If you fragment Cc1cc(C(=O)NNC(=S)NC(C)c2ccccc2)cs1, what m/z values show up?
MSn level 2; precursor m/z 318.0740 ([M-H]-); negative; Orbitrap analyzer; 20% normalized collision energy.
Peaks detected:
318.0730,22  284.0854,10  231.0598,10  196.9838,4  179.0149,7  155.0276,100  71.9781,3
